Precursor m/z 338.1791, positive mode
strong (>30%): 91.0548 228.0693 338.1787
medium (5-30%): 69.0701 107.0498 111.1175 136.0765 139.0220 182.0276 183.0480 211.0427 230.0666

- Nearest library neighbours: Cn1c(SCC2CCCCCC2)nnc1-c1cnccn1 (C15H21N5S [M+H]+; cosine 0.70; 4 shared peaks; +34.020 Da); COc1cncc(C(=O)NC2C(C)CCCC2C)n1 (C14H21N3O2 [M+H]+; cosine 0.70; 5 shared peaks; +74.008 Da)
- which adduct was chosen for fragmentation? [M+H]+
- What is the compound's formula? C18H27NO3S
- Annotate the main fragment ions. 228.0693 C10H14NO3S+, 139.0220 C7H7OS+, 107.0498 C7H7O+, 91.0548 C7H7+, 69.0701 C5H9+
- The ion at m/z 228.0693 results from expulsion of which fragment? C8H14
- Hallmark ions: 91.0548 = benzyl/tropylium
- Give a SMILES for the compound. C1(C)CCCC(C)C1NC(=O)Cc1ccc(S(=O)(=O)CC)cc1
- Instrument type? Bruker timsTOF Pro 2
- Collision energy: 20/40/60 eV combined
- Collision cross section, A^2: 186.6
